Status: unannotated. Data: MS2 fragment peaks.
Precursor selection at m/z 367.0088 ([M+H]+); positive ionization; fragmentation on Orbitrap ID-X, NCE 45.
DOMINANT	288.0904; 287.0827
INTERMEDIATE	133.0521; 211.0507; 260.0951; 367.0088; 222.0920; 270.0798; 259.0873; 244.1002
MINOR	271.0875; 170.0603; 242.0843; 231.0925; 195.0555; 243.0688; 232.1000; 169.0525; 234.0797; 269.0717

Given [M+H]+, one obtains M = 367.0088 - 1.0073 = 366.0015 Da.
The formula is C18H11BrN2O2 (+3.1 ppm, RDBE 14).
Main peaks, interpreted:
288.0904 C18H12N2O2+, loss of a bromine radical (Br)
287.0827 C18H11N2O2+, loss of hydrogen bromide (BrH)
270.0798 C18H10N2O+, loss of BrH2O
260.0951 C17H12N2O+, loss of CBrO
211.0507 C12H7N2O2+, loss of C6H5Br
Structural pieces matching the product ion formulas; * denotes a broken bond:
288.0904 *c1ccc(O)c(-c2cc(-c3ccccc3)c(C#N)c(=O)[nH]2)c1
287.0827 *c1ccc(O)c(-c2cc(-c3ccccc3)c(C#N)c(=O)[nH]2)c1
270.0798 *c1ccc(*)c(-c2cc(-c3ccccc3)c(C#N)c(=O)[nH]2)c1
211.0507 *c1ccc(O)c(-c2cc(*)c(C#N)c(=O)[nH]2)c1
Likely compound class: Pyridines and derivatives / Phenylpyridines
Taken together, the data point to TCS PIM-1 1 (C18H11BrN2O2; N#Cc1c(-c2ccccc2)cc(-c2cc(Br)ccc2O)[nH]c1=O).
